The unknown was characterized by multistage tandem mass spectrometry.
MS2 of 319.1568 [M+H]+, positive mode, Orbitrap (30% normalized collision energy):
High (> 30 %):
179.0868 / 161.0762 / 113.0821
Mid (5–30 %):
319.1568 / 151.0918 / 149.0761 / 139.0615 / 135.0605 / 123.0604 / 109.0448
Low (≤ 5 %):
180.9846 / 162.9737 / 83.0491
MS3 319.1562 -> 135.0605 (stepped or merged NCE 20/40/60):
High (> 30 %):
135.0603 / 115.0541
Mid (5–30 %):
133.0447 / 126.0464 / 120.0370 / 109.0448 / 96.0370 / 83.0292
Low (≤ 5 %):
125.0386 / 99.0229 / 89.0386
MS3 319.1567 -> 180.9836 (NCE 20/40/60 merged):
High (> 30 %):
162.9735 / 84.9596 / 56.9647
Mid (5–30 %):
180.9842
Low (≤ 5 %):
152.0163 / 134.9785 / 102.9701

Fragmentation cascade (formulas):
C16H20FN4O2+ -(C7H12N4O2)-> C9H8F+
FORMULA: C16H19FN4O2
SMILES: CCn1cnnc1NC(=O)C1(c2cccc(F)c2)CCOCC1
